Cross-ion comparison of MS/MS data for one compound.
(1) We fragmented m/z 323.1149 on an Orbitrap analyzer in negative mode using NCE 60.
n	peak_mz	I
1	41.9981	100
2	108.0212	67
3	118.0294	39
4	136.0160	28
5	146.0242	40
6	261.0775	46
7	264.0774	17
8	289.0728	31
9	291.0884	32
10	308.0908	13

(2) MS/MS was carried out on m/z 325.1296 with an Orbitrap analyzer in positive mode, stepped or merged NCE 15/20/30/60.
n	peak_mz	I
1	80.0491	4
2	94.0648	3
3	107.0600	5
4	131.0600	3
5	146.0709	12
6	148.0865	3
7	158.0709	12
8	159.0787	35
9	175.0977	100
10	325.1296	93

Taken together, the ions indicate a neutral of 324.1222 from 323.1149 as [M-H]-, 324.1223 from 325.1296 as [M+H]+.
- What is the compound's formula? C17H16N4O3
- Which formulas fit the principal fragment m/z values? from the [M-H]- precursor, 291.0884 C16H11N4O2-, 261.0775 C15H9N4O-, 146.0242 C8H4NO2-, 118.0294 C7H4NO-, 41.9981 CNO-
- Write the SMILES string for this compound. COc1ccc(O)c(C(=O)NCc2ccc(-n3ccnc3)nc2)c1
